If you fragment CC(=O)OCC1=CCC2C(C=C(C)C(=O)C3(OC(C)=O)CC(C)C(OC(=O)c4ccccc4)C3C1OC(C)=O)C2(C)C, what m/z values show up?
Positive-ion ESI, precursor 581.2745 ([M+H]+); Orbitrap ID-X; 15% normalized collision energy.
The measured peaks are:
{"peaks": [[105.0331, 186, "C7H5O+"], [211.1116, 44], [223.1480, 47], [237.1278, 48], [237.1637, 38], [251.1794, 449], [269.1902, 73], [279.1747, 999], [297.1852, 312], [339.1956, 117, "C22H27O3+"], [401.2116, 65, "C27H29O3+"], [461.2315, 49, "C29H33O5+"]]}
